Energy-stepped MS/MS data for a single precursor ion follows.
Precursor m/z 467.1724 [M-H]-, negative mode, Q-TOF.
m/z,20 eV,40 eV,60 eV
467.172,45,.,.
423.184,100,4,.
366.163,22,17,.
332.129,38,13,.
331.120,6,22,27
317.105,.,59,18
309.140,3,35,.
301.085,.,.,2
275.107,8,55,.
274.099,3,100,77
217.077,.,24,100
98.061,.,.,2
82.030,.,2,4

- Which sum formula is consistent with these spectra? C27H24N4O4
- Proposed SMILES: Cn1cc(C=C2CN(Cc3ccccc3)Cc3c2nc2ccccc2c3C(=O)O)c(=O)n(C)c1=O
